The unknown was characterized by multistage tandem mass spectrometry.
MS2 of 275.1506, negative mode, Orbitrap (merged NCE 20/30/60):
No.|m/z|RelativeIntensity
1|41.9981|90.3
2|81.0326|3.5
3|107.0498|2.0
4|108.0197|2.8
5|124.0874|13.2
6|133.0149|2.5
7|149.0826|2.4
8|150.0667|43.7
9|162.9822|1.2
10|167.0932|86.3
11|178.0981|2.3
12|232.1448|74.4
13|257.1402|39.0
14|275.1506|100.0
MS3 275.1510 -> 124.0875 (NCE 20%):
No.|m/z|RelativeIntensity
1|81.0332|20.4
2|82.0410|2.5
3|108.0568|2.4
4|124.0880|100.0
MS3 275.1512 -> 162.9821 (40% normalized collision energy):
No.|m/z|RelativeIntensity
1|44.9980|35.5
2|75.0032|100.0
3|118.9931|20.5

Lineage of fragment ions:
C14H19N4O2- -(C8H9NO2)-> C6H10N3-
adduct	[M-H]-
formula	C14H20N4O2
smiles	CC#CCCCC(=O)Nc1c(C(N)=O)n[nH]c1C(C)C
